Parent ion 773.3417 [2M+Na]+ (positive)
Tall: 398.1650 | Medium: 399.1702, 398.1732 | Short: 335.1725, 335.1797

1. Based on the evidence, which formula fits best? C17H24F3N3O3
2. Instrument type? Bruker timsTOF Pro 2
3. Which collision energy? 20 eV
4. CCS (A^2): 264.4
